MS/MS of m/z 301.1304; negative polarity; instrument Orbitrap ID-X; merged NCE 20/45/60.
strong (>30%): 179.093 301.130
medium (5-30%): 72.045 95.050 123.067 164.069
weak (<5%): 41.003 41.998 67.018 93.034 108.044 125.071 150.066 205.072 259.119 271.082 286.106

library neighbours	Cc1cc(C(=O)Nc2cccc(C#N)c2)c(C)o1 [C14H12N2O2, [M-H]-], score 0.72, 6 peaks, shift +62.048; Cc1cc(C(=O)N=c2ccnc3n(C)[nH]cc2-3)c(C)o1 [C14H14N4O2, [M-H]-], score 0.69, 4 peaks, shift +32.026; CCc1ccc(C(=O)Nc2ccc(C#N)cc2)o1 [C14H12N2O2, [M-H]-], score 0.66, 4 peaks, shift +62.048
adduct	[M-H]-
candidate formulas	C15H18N4O3 (-0.7 ppm), C11H22F3N2O2P (+1.9 ppm), C8H24ClN6O2P (-3.3 ppm); 17 CHNOPSFCl formulas within 5 ppm
formula	C15H18N4O3
smiles	Cc1cc(C(=O)Nc2nn(C)c3c2CC(C)C(=O)N3)c(C)o1
